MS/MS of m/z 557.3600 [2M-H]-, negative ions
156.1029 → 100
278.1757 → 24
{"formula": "C16H25NO3", "name": "3-{1-[2-(cyclohex-1-en-1-yl)acetyl]piperidin-3-yl}propanoic acid", "smiles": "O=C(O)CCC1CCCN(C(=O)CC2=CCCCC2)C1", "instrument": "Bruker timsTOF Pro 2", "collision_energy": "60 eV", "ccs": "236.9"}
